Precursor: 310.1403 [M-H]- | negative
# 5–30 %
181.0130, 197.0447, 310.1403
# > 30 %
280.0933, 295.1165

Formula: C14H21N3O5
State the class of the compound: Benzoic acids and derivatives
What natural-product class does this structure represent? Shikimates and Phenylpropanoids / Phenolic acids (C6-C1)
Translate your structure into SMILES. O(C)c1cc(C(=O)OCCCCN=C(N)N)cc(OC)c1O
Molecule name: Leonurine
Organism(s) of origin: Leonurus sibiricus
Which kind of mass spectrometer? Orbitrap ID-X
Energy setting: 30% (normalized)
